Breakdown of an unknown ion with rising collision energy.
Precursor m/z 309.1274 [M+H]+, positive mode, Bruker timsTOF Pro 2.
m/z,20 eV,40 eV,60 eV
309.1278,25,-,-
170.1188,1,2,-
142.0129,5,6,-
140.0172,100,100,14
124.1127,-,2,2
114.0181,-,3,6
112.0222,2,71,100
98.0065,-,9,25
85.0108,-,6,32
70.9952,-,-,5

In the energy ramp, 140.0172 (C6H6NOS+) starts as the base peak and 112.0222 (C5H6NS+) ends as it.
1. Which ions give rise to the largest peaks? 140.0172 C6H6NOS+; 112.0222 C5H6NS+; 98.0065 C4H4NS+
2. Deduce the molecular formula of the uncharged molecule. C15H20N2O3S
3. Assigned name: 1-[3-(1,3-thiazol-4-yl)propanoyl]-octahydro-1H-indole-2-carboxylic acid
4. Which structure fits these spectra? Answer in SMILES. O=C(O)C1CC2CCCCC2N1C(=O)CCc1cscn1
